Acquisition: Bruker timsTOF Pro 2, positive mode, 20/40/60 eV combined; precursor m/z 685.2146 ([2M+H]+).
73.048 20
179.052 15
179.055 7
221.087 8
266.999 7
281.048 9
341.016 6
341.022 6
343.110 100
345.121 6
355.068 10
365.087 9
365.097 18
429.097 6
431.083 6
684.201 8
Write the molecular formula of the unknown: C18H18N2O3S. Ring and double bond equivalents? 11. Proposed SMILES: O=C1COc2ccc(NC(=O)c3cc4c(s3)CCCCC4)cc2N1. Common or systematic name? N-(3-oxo-3,4-dihydro-2H-1,4-benzoxazin-6-yl)-4H,5H,6H,7H,8H-cyclohepta[b]thiophene-2-carboxamide.
